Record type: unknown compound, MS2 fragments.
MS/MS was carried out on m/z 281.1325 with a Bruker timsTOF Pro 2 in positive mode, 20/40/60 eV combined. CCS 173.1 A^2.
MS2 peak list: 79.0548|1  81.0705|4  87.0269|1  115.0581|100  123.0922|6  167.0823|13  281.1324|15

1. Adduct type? [M+H]+
2. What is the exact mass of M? 280.1245
3. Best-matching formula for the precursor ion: C14H21N2O2S+
4. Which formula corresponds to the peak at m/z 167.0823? C8H11N2O2+
5. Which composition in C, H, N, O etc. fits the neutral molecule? C14H20N2O2S
6. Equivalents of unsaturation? 6
7. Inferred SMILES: CN(C)c1cc(C(=O)OCC2CCSCC2)ccn1
